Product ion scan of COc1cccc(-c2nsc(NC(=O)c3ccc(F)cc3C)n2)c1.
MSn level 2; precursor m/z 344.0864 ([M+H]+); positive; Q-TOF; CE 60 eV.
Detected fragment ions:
Tall (above 30% of base peak):
109.045 [C7H6F+], 137.040 [C8H6FO+]
Medium (5-30%):
83.029
Short (below 5%):
89.039 [C7H5+]
